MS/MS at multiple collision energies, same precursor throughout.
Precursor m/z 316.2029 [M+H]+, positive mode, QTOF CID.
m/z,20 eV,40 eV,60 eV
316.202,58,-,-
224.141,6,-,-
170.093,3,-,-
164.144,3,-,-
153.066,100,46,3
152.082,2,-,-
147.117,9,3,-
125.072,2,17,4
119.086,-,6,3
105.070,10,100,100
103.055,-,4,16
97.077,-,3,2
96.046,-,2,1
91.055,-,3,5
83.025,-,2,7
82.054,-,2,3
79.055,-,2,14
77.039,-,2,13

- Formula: C18H25N3O2
- Proposed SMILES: Cc1noc(CCCC(=O)NCC(C)(C)c2ccccc2C)n1
